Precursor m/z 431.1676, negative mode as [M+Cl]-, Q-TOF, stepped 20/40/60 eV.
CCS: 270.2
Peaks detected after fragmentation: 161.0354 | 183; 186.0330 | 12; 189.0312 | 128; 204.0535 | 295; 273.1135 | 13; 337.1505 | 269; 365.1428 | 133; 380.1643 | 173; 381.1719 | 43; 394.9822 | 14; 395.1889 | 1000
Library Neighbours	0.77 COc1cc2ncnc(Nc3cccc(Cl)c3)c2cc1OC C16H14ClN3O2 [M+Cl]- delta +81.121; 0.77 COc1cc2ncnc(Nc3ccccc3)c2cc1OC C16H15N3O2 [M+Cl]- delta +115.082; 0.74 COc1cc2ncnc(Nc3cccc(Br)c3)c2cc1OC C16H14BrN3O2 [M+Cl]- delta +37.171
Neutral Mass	396.1973
Candidate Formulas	C19H26F2N4O3 (+2.3 ppm), C12H29N8O5P (-4.2 ppm), C11H28N10O4S (-8.5 ppm); 79 CHNOPSFCl formulas within 10 ppm
Formula	C19H26F2N4O3
Neutral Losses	ClH (hydrogen chloride) to 395.1889
Smiles	CCC1CN(Cc2nc3cc(OC)c(OC)cc3c(=O)[nH]2)CCN1CC(F)F
